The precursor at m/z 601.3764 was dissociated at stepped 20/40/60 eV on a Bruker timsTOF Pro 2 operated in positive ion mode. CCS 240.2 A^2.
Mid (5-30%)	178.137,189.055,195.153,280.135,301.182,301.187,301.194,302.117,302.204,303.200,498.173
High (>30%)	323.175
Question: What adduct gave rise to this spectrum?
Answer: [2M+H]+
Question: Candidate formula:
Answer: C18H24N2O2
Question: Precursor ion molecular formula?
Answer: C36H49N4O4+
Question: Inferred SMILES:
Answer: O=C(NCc1ccc(O)cc1)N1CCCC2(CC=CCC2)C1
